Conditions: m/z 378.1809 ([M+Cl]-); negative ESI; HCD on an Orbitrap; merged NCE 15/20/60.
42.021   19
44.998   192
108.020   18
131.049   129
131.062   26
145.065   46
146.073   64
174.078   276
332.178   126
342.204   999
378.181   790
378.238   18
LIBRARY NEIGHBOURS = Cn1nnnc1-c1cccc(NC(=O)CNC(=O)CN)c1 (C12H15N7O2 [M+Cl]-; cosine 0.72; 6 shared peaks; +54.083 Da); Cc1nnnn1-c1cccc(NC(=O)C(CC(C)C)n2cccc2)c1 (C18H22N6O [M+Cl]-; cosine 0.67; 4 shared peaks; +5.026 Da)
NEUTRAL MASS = 343.2121
FORMULA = C17H25N7O
FRAGMENTS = 342.204 C17H24N7O-, 174.078 C8H8N5-, 146.073 C8H8N3-, 145.065 C8H7N3-
RDBE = 9
GROUPS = tertiary amine, urea, benzene ring, piperidine
SMILES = Cc1nnnn1-c1cccc(NC(=O)NCCN2CCC(C)CC2)c1
